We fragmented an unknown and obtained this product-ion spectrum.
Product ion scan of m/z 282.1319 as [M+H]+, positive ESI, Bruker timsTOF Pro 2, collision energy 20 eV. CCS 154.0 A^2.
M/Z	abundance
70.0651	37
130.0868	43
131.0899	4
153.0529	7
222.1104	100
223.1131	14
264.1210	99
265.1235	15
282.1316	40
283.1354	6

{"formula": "C12H18F3NO3", "smiles": "CC(C)(CC(=O)N1CCCC1CC(=O)O)C(F)(F)F"}
